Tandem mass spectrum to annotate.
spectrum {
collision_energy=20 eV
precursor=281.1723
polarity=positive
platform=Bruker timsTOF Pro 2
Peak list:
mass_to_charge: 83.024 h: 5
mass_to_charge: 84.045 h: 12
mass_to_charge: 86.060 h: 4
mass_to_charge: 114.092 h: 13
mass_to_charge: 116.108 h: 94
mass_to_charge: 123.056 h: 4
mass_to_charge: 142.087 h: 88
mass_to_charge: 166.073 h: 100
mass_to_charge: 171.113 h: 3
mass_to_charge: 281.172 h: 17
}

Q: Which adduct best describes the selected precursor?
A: [M+H]+
Q: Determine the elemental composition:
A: C12H20N6O2
Q: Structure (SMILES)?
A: n1nnn(C2CC2)c1CNC(=O)N1CCCOC(C)C1
Q: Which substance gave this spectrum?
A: N-[(1-cyclopropyl-1H-1,2,3,4-tetrazol-5-yl)methyl]-2-methyl-1,4-oxazepane-4-carboxamide
